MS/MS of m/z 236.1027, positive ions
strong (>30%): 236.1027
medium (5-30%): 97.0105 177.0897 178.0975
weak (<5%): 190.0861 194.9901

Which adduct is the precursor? [M+H]+. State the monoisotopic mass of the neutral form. 235.0957. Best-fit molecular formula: C11H13N3O3. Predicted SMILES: Cc1cc(C)c2c(OCC(=O)O)nn(C)c2n1. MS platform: Orbitrap ID-X. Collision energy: NCE 20%.
